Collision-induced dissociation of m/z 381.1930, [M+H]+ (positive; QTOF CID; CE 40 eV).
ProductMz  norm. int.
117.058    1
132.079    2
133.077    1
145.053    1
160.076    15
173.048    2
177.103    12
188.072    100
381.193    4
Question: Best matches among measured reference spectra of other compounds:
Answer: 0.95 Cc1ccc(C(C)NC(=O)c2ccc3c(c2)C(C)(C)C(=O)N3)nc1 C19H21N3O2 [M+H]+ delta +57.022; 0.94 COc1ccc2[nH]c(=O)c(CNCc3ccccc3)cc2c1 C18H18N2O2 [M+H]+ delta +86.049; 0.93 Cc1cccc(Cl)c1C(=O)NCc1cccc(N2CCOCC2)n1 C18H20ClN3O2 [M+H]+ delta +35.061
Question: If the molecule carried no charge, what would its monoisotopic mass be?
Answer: 380.1848
Question: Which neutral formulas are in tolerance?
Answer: C13H26ClFN8O2 (+1.6 ppm), C21H24N4O3 (+2.3 ppm), C11H22F6N8 (-3.8 ppm), C16H25ClN8O (+4.6 ppm); 69 CHNOPSFCl formulas within 10 ppm
Question: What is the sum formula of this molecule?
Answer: C21H24N4O3
Question: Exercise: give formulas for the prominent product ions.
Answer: 188.072 C11H10NO2+, 177.103 C10H13N2O+, 160.076 C10H10NO+
Question: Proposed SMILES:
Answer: CC1(C)C(=O)Nc2cc(C(=O)NCc3cccc(N4CCOCC4)n3)ccc21
Question: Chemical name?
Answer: 3,3-dimethyl-N-{[6-(morpholin-4-yl)pyridin-2-yl]methyl}-2-oxo-2,3-dihydro-1H-indole-6-carboxamide
